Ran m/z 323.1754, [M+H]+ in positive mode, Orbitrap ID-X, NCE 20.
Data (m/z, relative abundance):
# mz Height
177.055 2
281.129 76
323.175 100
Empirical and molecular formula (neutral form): C20H22N2O2
Proposed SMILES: CC(C)c1ccc(-c2nc(=O)n(C(C)C)c3ccc(O)cc23)cc1
